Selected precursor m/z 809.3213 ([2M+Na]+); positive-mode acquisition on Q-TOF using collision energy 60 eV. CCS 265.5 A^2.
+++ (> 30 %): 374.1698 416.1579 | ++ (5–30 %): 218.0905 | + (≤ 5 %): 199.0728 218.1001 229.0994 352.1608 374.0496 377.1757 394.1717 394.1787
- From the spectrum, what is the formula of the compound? C20H22F3N3O2
- Assign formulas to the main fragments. 218.0905 C9H13N3NaO2+
- Inferred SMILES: FC(F)(F)c1cccc(C2(c3noc(C4(C)CCN(C(C)=O)C4)n3)CCC2)c1
